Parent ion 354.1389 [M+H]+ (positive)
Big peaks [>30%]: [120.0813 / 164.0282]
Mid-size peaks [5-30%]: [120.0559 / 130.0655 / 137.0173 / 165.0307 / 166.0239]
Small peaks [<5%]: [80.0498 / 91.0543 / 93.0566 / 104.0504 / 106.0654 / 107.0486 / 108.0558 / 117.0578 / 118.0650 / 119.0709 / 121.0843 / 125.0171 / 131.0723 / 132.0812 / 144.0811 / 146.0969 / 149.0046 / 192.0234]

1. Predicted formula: C18H19N5OS
2. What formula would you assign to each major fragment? 164.0282 C7H6N3S+; 137.0173 C6H5N2S+; 120.0813 C8H10N+
3. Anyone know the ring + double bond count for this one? 12
4. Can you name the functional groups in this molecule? amide, pyridine, piperidine, pyrazole, thiazole
5. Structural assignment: Cn1cc(-c2ncc(C(=O)N3CCC(c4ccncc4)CC3)s2)cn1
6. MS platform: Bruker timsTOF Pro 2
7. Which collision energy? 60 eV
8. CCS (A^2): 196.3
